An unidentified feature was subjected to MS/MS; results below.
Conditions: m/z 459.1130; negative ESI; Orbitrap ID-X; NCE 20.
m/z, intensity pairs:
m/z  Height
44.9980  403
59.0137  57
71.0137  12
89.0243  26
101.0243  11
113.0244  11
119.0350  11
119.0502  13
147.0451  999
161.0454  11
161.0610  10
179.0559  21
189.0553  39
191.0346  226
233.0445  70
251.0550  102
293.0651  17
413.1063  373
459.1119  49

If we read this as [M+HCOO]-, the neutral should be 459.1130 - 44.9982 = 414.1148 Da.
The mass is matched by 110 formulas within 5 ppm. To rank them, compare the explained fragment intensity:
C19H23FO7S -0.1 ppm, 100%
C15H14N10O5 -0.2 ppm, 100%
C17H17F3N4O5 -0.7 ppm, 100%
C18H22O11 -3.4 ppm, 100%
Tie-break: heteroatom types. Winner C18H22O11 (-3.4 ppm, RDBE 8); runner-up C15H14N10O5 needs more element kinds.
Can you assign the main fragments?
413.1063 C18H21O11-, loss of formic acid from the adduct (CH2O2)
251.0550 C12H11O6-, loss of C7H12O7
191.0346 C10H7O4-, loss of C9H16O9
147.0451 C9H7O2-, loss of C10H16O11
44.9980 CHO2-, loss of C18H22O11
Which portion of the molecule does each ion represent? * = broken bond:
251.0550 *OC1OC=C2C(=O)OC3C=C(COC(C)=O)C1C23
Which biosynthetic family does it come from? Terpenoids > Monoterpenoids > Iridoids monoterpenoids
Which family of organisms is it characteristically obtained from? Rubiaceae
Compound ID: Asperuloside; molecular formula C18H22O11; SMILES O1C=C2C(=O)OC3C=C(COC(C)=O)C(C1OC1OC(CO)C(O)C(O)C1O)C23
